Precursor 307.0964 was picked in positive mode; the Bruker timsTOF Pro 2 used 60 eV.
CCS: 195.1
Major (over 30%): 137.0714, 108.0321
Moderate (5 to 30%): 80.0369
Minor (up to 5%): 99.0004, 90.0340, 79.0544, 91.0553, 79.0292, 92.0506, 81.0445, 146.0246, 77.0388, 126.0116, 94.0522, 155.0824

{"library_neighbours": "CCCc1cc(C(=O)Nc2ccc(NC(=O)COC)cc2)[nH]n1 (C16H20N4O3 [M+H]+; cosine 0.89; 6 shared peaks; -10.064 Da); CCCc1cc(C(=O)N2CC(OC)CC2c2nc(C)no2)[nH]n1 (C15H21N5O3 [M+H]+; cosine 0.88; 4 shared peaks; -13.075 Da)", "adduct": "[M+H]+", "candidate_formulas": "C7H14F4N6OS (+1.7 ppm), C14H15ClN4O2 (+2.5 ppm), C9H20FO8P (+3.7 ppm), C11H18F4O3S (-7.0 ppm), C10H19N4O3PS (-7.9 ppm); 63 CHNOPSFCl formulas within 10 ppm", "formula": "C14H15ClN4O2", "groups": "amide, benzene ring, pyrazole, aryl chloride", "name": "N-(3-carbamoyl-4-chlorophenyl)-3-propyl-1H-pyrazole-5-carboxamide", "smiles": "c1cc(Cl)c(C(N)=O)cc1NC(=O)c1cc(CCC)n[nH]1"}
